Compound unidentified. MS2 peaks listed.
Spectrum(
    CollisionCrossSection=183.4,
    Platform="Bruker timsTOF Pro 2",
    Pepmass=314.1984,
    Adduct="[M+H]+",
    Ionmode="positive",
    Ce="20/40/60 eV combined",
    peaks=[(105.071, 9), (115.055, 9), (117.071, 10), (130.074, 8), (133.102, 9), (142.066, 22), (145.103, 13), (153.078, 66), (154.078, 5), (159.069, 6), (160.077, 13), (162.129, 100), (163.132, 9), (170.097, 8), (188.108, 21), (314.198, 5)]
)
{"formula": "C17H23N5O", "smiles": "C(=O)(NCc1cn(CC)nn1)N1CCc2cc(CC)ccc2C1"}
